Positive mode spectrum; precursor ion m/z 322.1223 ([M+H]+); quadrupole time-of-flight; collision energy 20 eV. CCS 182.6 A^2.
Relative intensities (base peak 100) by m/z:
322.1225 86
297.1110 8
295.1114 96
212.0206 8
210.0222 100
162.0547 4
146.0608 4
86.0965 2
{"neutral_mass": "321.1147", "fragments": "295.1114 C14H19N2O3S+; 210.0222 C9H8NO3S+; 146.0608 C9H8NO+", "formula": "C15H19N3O3S", "groups": "lactam, nitrile, sulfonamide, benzene ring", "smiles": "c12cc(S(=O)(=O)NC(C#N)C(C)(C)C)ccc1NC(=O)CC2"}
